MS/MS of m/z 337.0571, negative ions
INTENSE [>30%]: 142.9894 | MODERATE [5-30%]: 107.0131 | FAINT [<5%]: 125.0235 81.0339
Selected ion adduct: [M-H]-. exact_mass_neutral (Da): 338.0645. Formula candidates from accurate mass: C13H14ClF3N2O3 (-0.4 ppm), C17H17ClFO2P (+1.5 ppm), C15H14O9 (+1.8 ppm), C9H21ClFN2O4PS (+3.4 ppm), C22H8F2N2 (-3.5 ppm); 51 CHNOPSFCl formulas within 5 ppm. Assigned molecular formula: C13H14ClF3N2O3. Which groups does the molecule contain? urea, benzene ring, trifluoromethyl, aryl chloride. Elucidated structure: CCC(C)NC(=O)NC1(C(F)(F)F)Oc2ccc(Cl)cc2O1. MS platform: Orbitrap ID-X. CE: 60% (normalized).
